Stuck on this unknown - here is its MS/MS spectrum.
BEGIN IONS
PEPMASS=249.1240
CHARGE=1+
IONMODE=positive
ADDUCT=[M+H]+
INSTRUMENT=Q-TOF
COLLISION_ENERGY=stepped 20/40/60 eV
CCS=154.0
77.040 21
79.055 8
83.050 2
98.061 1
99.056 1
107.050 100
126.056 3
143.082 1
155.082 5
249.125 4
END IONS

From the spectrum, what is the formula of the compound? C13H16N2O3. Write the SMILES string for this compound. CC1NC(=O)N(Cc2cccc(O)c2)C(=O)C1C. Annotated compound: 3-[(3-hydroxyphenyl)methyl]-5,6-dimethyl-1,3-diazinane-2,4-dione.
